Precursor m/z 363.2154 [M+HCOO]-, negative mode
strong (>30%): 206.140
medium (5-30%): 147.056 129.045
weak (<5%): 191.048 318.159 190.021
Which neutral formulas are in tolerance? C16H26N6O (+1.2 ppm), C16H34N2S2 (+2.7 ppm), C16H31FN2OS (+9.7 ppm); 14 CHNOPSFCl formulas within 10 ppm. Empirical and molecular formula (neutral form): C16H26N6O. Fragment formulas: 206.140 C10H16N5-, 129.045 C8H5N2-. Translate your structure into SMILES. CNc1cc(N2CCCC2CNC(=O)NCC=C(C)C)ncn1. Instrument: Bruker timsTOF Pro 2. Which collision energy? 40 eV. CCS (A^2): 193.7.
